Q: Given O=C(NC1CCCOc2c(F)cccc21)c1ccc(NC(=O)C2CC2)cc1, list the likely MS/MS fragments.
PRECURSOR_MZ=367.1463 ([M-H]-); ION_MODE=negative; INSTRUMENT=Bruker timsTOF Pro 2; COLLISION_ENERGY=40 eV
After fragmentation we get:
Tall: 159.0685 [C10H9NO-] / 160.0766 [C10H10NO-] / 367.1447 [C21H20FN2O3-]
Medium: 92.0499 [C6H6N-] / 111.0231 / 161.0327 / 161.0380 / 299.1204 [C17H16FN2O2-]
